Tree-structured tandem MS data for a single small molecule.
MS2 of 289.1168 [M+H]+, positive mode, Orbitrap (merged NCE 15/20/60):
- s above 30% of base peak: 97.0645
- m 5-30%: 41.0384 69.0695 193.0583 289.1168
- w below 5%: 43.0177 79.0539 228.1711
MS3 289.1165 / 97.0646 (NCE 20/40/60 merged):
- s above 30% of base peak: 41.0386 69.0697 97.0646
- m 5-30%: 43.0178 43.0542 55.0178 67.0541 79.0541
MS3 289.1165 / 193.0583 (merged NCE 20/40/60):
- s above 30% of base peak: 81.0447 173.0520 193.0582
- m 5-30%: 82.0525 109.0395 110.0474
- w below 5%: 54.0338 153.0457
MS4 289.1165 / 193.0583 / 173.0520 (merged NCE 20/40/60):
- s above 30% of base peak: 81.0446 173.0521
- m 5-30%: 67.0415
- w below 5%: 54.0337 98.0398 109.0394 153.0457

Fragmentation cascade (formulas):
C13H16F3N2O2+, minus C7H7F3N2O gives C6H9O+
C13H16F3N2O2+, minus C6H8O gives C7H8F3N2O+, minus FH gives C7H7F2N2O+
formula: C13H15F3N2O2
smiles: CC1(C)CC1C(=O)Nc1cccn(CC(F)(F)F)c1=O
